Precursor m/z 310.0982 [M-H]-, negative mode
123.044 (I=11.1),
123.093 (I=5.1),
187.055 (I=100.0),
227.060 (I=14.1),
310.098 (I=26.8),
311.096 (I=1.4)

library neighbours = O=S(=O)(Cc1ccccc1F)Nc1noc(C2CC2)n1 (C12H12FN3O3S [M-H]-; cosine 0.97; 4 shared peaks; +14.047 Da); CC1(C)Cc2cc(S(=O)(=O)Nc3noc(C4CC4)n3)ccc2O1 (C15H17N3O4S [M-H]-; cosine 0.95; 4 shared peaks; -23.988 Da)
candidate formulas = C12H17N5O3S (+0.9 ppm), C10H19FN3O5P (+2.7 ppm), C14H18ClN3O3 (+5.8 ppm), C10H14FN9S (-7.1 ppm); 42 CHNOPSFCl formulas within 10 ppm
formula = C12H17N5O3S
precursor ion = C12H16N5O3S-
fragments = 187.055 C7H11N2O2S-; 123.093 C7H11N2-
name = N-(5-cyclopropyl-1,2,4-oxadiazol-3-yl)-1-(2-methylpropyl)-1H-imidazole-4-sulfonamide
smiles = CC(C)Cn1cnc(S(=O)(=O)Nc2noc(C3CC3)n2)c1
instrument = Bruker timsTOF Pro 2
collision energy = 20 eV
ccs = 177.5
